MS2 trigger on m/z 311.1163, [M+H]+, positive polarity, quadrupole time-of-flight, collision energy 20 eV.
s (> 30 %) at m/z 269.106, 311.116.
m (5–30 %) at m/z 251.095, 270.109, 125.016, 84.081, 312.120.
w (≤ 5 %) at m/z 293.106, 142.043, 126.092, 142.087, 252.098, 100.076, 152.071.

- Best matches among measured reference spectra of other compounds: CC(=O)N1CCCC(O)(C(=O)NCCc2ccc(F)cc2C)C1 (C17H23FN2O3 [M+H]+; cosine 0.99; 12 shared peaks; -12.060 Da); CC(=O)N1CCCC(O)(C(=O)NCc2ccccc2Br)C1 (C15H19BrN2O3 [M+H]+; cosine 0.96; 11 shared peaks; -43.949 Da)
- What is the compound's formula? C15H19ClN2O3
- Annotate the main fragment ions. 269.106 C13H18ClN2O2+, 251.095 C13H16ClN2O+, 125.016 C7H6Cl+
- Neutral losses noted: C2H2O (ketene) to 269.106
- Which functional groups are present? amide, alcohol, benzene ring, piperidine, aryl chloride
- SMILES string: CC(=O)N1CCCC(O)(C(=O)NCc2ccccc2Cl)C1
- Library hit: 1-acetyl-N-[(2-chlorophenyl)methyl]-3-hydroxypiperidine-3-carboxamide
